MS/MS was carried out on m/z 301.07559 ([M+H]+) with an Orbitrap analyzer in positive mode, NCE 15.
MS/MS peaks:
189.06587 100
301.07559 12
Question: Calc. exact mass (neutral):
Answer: 300.0681
Question: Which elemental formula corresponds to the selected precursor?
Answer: C14H13N4O2S+
Question: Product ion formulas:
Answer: 189.06587 C10H9N2O2+
Question: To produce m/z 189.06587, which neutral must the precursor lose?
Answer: C4H4N2S
Question: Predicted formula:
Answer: C14H12N4O2S
Question: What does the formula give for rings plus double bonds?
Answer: 11
Question: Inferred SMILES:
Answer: O=c1[nH]c2ccccc2c(=O)n1CCSc1ncccn1
